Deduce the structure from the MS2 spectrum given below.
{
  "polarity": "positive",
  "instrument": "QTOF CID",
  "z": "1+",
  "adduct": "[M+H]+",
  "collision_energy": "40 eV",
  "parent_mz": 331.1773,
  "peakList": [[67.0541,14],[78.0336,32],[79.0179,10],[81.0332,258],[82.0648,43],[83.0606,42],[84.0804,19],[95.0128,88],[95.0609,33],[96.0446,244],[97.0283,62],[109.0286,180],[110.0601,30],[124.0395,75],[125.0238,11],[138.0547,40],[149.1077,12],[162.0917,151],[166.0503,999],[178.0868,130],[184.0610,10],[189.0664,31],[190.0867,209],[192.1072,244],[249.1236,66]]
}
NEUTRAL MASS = 330.1692
PRECURSOR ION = C17H23N4O3+
FRAGMENTS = 190.0867 C11H12NO2+, 166.0503 C8H8NO3+, 109.0286 C6H5O2+, 96.0446 C5H6NO+, 81.0332 C5H5O+
FORMULA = C17H22N4O3
RDBE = 9
GROUPS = amide; piperidine; furan; pyrazole
SMILES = C1(n2cc(C)cn2)CCCN(C(=O)c2ccc(CNC(C)=O)o2)C1
NAME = N-({5-[3-(4-methyl-1H-pyrazol-1-yl)piperidine-1-carbonyl]furan-2-yl}methyl)acetamide
